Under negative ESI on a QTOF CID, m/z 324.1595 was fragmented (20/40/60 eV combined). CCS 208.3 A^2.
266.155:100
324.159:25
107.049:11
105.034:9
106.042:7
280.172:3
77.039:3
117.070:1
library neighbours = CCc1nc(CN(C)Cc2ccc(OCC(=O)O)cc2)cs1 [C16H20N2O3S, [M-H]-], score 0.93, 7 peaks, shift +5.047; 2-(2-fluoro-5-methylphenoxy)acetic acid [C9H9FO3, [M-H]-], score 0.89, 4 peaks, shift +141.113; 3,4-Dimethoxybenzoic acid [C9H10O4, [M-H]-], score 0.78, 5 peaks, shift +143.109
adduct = [M-H]-
candidate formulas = C20H23NO3 (-3.1 ppm), C14H29FNO2PS (+8.3 ppm), C13H25F2N3O2S (+9.9 ppm); 31 CHNOPSFCl formulas within 10 ppm
formula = C20H23NO3
smiles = CN(Cc1ccc(OCC(=O)O)cc1)CC1CC1c1ccccc1
